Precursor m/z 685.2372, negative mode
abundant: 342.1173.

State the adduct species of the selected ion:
[2M-H]-
Chemical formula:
C16H19F2NO5
What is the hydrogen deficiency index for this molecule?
7
Instrument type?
Bruker timsTOF Pro 2
CE:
20 eV
Collision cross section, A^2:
247.9
